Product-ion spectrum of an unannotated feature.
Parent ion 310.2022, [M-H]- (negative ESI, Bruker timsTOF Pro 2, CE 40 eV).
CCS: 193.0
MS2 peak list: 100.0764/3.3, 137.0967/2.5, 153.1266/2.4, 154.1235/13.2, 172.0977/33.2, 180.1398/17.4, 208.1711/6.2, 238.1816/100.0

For [M-H]- the neutral molecule weighs 310.2022 + 1.0073 = 311.2095.
Of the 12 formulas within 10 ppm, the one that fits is C17H29NO4 (-0.6 ppm, RDBE 4).
Explained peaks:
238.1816 C14H24NO2-, loss of C3H4O2
208.1711 C13H22NO-, loss of C4H6O3
180.1398 C11H18NO-, loss of C6H10O3
172.0977 C8H14NO3-, loss of C9H14O
154.1235 C9H16NO-, loss of C8H12O3
Correct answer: CC1CCCC(CC(=O)N(CCC(=O)O)C2CCOCC2)C1 with formula C17H29NO4
Alternative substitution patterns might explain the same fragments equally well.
